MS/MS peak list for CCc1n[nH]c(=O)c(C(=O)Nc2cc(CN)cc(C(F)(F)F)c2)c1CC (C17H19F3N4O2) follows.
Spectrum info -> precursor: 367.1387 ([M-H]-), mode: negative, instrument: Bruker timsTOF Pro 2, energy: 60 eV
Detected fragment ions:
> 189.0644 100 C8H8F3N2-
> 160.0382 99 C7H5F3N-
> 151.0881 44 C8H11N2O-
> 136.0637 42 C7H8N2O-
> 173.0456 36
> 149.0718 16 C8H9N2O-
> 123.0553 9 C6H7N2O-
> 135.0678 7
> 173.0529 6
> 135.0558 3 C7H7N2O-
> 93.0353 3
> 120.0441 2 C7H6NO-
Collision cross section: 190.0
